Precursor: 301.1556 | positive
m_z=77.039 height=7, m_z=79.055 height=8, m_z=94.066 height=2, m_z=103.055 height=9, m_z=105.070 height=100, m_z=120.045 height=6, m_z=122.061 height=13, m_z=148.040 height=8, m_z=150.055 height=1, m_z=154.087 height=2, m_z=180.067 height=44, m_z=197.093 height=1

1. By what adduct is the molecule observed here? [M+H]+
2. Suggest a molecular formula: C17H20N2O3
3. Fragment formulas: 180.067 C9H10NO3+; 122.061 C7H8NO+; 105.070 C8H9+
4. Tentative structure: COC(=O)c1c(C)[nH]c(C(=O)NC(C)c2ccccc2)c1C
5. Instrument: Bruker timsTOF Pro 2
6. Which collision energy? 40 eV
7. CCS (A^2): 172.1
